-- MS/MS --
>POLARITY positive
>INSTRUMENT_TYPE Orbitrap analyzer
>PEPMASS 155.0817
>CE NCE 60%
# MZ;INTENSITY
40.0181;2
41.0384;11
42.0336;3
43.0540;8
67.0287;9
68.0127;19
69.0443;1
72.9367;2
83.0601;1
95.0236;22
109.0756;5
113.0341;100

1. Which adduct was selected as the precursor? [M+H]+
2. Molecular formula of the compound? C7H10N2O2
3. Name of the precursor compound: 1-isopropyl-1H-imidazole-4-carboxylic acid
4. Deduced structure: OC(=O)c1cn(C(C)C)cn1
